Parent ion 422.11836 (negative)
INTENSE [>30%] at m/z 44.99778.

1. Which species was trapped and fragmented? [M+HCOO]-
2. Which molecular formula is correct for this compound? C19H13F2N7
3. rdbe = 16
4. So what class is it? Organoheterocyclic compounds / Quinolines and derivatives
5. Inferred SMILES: Cn1cc(-c2ccc3nnc(C(F)(F)c4ccc5ncccc5c4)n3n2)cn1
6. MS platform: Orbitrap ID-X
7. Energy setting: NCE 15/20/60 merged
